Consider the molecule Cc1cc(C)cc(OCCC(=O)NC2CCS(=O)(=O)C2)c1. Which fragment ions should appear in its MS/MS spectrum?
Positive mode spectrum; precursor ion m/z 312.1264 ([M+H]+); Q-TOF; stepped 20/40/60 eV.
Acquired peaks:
77.039;5 C6H5+
79.055;7 C6H7+
91.054;3 C7H7+
103.055;5 C8H7+
105.070;37 C8H9+
107.086;6 C8H11+
119.017;6 C4H7O2S+
123.081;12 C8H11O+
135.081;45 C9H11O+
136.043;3 C4H10NO2S+
177.092;100 C11H13O2+
190.054;5 C7H12NO3S+
312.128;7 C15H22NO4S+
Collision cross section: 182.8
